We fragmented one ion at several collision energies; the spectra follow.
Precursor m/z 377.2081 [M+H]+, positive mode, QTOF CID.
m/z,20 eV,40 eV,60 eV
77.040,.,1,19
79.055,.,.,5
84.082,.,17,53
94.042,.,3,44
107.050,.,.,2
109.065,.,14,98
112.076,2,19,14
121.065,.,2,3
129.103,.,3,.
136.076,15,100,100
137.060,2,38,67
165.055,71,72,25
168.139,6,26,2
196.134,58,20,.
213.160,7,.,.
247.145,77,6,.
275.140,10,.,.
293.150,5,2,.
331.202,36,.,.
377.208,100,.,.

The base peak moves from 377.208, C20H29N2O5+, at the lowest energy to 136.076, C8H10NO+, at the highest.
Annotate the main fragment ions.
331.202 C19H27N2O3+, 275.140 C15H19N2O3+, 247.145 C14H19N2O2+, 196.134 C11H18NO2+, 168.139 C10H18NO+, 165.055 C9H9O3+, 137.060 C8H9O2+, 136.076 C8H10NO+
Formula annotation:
C20H28N2O5
Structure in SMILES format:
c1(OC)ccc(C(NC(=O)C2CCCN(C(=O)C(C)(C)C)C2)C(=O)O)cc1
